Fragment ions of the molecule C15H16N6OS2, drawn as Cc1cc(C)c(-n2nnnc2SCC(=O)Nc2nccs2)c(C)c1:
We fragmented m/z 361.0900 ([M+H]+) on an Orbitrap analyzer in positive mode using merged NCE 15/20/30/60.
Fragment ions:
# ABUNDANT
172.984 [C5H5N2OS2+], 144.989 [C4H5N2S2+]
# LESS ABUNDANT
233.074, 191.064, 129.011 [C4H5N2OS+], 117.978, 111.001 [C4H3N2S+], 101.016 [C3H5N2S+]
